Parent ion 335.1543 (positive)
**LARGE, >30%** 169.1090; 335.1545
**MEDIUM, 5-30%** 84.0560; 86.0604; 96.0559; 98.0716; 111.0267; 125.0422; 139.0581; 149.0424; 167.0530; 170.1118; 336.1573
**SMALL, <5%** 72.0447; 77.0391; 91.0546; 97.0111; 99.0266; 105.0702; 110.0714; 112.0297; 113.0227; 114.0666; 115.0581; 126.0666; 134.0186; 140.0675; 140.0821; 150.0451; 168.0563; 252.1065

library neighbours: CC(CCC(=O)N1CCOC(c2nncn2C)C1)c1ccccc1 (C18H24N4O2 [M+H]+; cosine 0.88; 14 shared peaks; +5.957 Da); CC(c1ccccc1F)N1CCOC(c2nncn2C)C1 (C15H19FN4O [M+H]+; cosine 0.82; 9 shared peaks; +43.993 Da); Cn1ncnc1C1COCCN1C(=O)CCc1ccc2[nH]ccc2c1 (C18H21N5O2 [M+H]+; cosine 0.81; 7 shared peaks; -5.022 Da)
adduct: [M+H]+
candidate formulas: C11H25F3N4S2 (-0.7 ppm), C16H28ClO3P (+1.7 ppm), C16H22N4O2S (+2.0 ppm), C13H21ClF2N6 (-4.2 ppm), C18H20F2N2O2 (-6.8 ppm); 53 CHNOPSFCl formulas within 10 ppm
formula: C16H22N4O2S
fragments: 169.1090 C7H13N4O+, 167.0530 C9H11OS+, 149.0424 C9H9S+, 139.0581 C8H11S+, 111.0267 C6H7S+, 98.0716 C4H8N3+, 86.0604 C4H8NO+, 84.0560 C3H6N3+
smiles: c1(C)ccc(CCCC(=O)N2CCOC(c3nncn3C)C2)s1
instrument: Bruker timsTOF Pro 2
collision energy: 20/40/60 eV combined
ccs: 172.8
